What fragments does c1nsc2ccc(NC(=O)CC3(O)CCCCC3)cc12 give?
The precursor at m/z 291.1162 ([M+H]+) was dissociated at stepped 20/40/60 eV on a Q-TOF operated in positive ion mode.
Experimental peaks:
291.118,"100" C15H19N2O2S+; 273.106,"17" C15H17N2OS+; 193.044,"28" C9H9N2OS+; 177.013,"75" C8H5N2OS+; 175.033,"3" C9H7N2S+; 151.033,"24" C7H7N2S+; 149.018,"15" C7H5N2S+; 144.032,"3"; 135.014,"3" C7H5NS+; 134.007,"4" C7H4NS+; 122.007,"7"; 118.054,"12"; 117.045,"2"; 106.029,"2"; 81.071,"3" C6H9+
